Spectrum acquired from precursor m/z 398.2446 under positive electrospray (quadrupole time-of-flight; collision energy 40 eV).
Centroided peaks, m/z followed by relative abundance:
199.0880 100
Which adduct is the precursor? [M+H]+
Possible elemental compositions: C23H31N3O3 (+2.0 ppm), C23H34ClF2N (+6.4 ppm), C16H36FN5OS2 (+7.0 ppm), C13H35N9OS2 (-8.2 ppm); 49 CHNOPSFCl formulas within 10 ppm
MolecularFormula: C23H31N3O3
Peak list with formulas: 199.0880 C12H11N2O+
Top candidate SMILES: Cc1ccc(-n2nc(C(=O)N3CCC(OCC4CCCCO4)CC3)cc2C)cc1
